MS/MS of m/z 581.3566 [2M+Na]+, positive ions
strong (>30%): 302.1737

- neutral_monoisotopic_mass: 279.1834
- Elemental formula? C16H25NO3
- Which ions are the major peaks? 302.1737 C16H25NNaO3+
- Instrument: Bruker timsTOF Pro 2
- Which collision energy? 20/40/60 eV combined
- CCS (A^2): 235.8
